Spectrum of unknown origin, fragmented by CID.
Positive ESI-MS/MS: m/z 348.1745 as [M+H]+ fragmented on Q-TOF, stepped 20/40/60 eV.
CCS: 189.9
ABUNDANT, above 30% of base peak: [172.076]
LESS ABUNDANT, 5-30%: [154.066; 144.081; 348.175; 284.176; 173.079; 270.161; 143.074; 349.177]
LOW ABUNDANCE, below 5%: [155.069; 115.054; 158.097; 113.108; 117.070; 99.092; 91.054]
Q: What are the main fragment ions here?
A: 284.176 C17H22N3O+, 270.161 C16H20N3O+, 172.076 C11H10NO+, 154.066 C11H8N+, 144.081 C10H10N+
Q: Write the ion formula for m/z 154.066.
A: C11H8N+
Q: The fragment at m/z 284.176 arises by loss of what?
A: CH4OS
Q: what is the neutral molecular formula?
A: C18H25N3O2S
Q: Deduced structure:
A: CCn1c(C(=O)N2CCN(CCS(C)=O)CC2)cc2ccccc21
